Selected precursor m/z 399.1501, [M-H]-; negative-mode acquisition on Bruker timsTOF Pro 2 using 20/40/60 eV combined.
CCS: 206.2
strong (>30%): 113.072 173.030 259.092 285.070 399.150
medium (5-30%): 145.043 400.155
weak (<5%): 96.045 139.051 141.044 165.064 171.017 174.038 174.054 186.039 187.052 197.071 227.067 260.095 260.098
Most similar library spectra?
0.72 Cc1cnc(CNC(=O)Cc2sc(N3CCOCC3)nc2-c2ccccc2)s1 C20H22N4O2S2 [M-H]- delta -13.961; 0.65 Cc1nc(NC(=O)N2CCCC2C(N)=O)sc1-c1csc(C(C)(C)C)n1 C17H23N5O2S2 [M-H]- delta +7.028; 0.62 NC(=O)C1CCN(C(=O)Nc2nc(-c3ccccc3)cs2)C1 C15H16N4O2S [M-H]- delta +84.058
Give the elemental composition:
C20H24N4O3S
What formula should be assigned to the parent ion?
C20H23N4O3S-
What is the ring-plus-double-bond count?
11
Notes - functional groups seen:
amide, benzene ring, morpholine, pyrrolidine, thiazole
Proposed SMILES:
NC(=O)C1CCCN1C(=O)Cc1sc(N2CCOCC2)nc1-c1ccccc1
